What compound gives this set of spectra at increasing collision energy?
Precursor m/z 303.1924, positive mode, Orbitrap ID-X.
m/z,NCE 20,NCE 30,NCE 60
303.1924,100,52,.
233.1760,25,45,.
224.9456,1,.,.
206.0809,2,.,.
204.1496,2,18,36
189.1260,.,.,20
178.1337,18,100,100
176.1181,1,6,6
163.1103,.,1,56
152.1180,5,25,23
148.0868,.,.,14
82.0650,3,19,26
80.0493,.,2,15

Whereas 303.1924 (C15H23N6O+) is the most intense fragment under gentle conditions, 178.1337 (C10H16N3+) prevails under harsh ones.
Precursor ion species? [M+H]+. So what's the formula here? C15H22N6O. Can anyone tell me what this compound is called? 3-tert-butyl-6-{4-[(1,2,4-oxadiazol-3-yl)methyl]piperazin-1-yl}pyridazine. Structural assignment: CC(C)(C)c1ccc(N2CCN(Cc3ncon3)CC2)nn1.
